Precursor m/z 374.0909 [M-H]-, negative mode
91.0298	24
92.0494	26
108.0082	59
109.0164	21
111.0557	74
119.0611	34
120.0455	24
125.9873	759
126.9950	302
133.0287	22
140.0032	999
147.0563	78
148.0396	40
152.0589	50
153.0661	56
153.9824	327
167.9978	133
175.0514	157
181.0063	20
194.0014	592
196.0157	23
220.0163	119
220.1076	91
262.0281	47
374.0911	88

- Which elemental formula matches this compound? C18H18ClN3O4
- Molecular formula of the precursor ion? C18H17ClN3O4-
- Fragment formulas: 220.1076 C11H14N3O2-; 220.0163 C11H7ClNO2-; 194.0014 C9H5ClNO2-; 175.0514 C9H7N2O2-; 147.0563 C8H7N2O-; 126.9950 C6H4ClO-; 111.0557 C5H7N2O-; 108.0082 C5H2NO2-
- Give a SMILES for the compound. CN(C)C(=O)c1ncoc1C1C2CC1N(C(=O)c1ccc(O)c(Cl)c1)C2
- MS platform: Bruker timsTOF Pro 2
- Collision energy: 40 eV
- CCS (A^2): 182.5
